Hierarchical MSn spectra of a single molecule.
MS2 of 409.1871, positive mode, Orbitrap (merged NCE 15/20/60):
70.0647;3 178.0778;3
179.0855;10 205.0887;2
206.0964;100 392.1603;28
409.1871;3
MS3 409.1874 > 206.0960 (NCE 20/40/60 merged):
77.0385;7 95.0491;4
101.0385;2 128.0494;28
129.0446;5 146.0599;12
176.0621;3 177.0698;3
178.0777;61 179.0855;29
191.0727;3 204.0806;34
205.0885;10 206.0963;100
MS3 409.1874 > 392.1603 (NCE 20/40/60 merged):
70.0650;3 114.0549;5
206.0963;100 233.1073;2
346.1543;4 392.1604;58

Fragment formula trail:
C22H25N4O4+ -(C7H13N3O4)-> C15H12N+
C22H25N4O4+ -(H3N)-> C22H22N3O4+
- Adduct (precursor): [M+H]+
- Proposed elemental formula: C22H24N4O4
- Proposed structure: C(C(=O)NC(CCCNC(N)=O)C(=O)O)n1c(-c2ccccc2)cc2ccccc21
- Title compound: EiM08-07336
